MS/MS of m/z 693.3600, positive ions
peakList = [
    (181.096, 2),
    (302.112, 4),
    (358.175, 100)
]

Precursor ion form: [2M+Na]+
From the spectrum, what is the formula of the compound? C17H25N3O4
Elemental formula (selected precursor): C34H50N6NaO8+
What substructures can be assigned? amide; methoxy; pyridine; pyrrolidine
Deduced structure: COCC1(C(N)=O)CCCN1C(=O)c1cccnc1OCC(C)C
MS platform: Bruker timsTOF Pro 2
CE: stepped 20/40/60 eV
CCS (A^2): 253.1
